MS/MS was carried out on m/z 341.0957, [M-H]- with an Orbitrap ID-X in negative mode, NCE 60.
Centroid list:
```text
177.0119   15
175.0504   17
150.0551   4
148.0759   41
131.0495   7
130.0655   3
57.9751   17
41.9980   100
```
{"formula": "C18H18N2O3S", "smiles": "COC(=O)c1ccccc1NC(=S)NC(=O)CCc1ccccc1"}
